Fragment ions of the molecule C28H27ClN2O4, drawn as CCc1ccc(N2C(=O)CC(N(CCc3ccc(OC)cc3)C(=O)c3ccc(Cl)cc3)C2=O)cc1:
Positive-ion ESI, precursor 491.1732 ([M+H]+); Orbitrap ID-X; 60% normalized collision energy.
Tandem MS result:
138.9942 100
135.0801 15
139.0054 13
129.0098 7
105.0695 6
146.0961 5
